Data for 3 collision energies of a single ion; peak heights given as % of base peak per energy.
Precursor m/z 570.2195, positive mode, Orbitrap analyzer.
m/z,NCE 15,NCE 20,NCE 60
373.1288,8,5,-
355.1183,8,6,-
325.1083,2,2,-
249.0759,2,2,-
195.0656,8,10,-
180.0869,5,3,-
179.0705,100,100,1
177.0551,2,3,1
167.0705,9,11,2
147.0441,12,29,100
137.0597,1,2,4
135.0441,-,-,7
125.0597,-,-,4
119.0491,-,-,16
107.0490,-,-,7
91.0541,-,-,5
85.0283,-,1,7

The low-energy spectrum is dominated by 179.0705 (C10H11O3+), the high-energy spectrum by 147.0441 (C9H7O2+).
adduct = [M+NH4]+
formula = C26H32O13
class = Lignans, neolignans and related compounds > Lignan glycosides
np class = Shikimates and Phenylpropanoids; Lignans
name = Prinsepiol-4-O-Beta-D-Glucopyranoside
smiles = COc1cc(C2OCC3(O)C(c4ccc(OC5OC(CO)C(O)C(O)C5O)c(OC)c4)OCC23O)ccc1O
